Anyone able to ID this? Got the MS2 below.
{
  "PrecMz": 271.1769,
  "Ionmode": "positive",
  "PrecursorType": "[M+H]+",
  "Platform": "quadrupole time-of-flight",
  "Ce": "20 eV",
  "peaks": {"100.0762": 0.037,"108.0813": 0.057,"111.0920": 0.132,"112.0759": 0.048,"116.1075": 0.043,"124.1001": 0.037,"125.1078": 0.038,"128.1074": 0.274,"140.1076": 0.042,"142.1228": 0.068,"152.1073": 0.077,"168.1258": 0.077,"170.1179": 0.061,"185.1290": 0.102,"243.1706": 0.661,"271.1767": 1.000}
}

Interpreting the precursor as [M+H]+ gives M = 271.1769 - 1.0073, i.e. 270.1696 Da.
Tolerance 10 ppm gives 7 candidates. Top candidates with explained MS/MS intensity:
C12H22N4O3 +1.6 ppm, 100%
C10H24F2N4S +2.4 ppm, 38%
C9H23FN4O4 -2.6 ppm, 2%
C7H23ClN8O +4.8 ppm, 2%
C10H19FN8 -7.6 ppm, 19%
Selected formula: C12H22N4O3 (error +1.6 ppm, RDBE 4).
The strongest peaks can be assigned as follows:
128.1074 C7H14NO+, loss of C5H9N3O2
116.1075 C6H14NO+, loss of C6H9N3O2
112.0759 C6H10NO+, loss of C6H13N3O2
108.0813 C7H10N+, loss of C5H13N3O3
100.0762 C5H10NO+, loss of C7H13N3O2; methylene-morpholinium
With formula C12H22N4O3, the structure that explains the spectrum is CC1CN(Cc2cn(CC(O)CO)nn2)CC(C)O1.
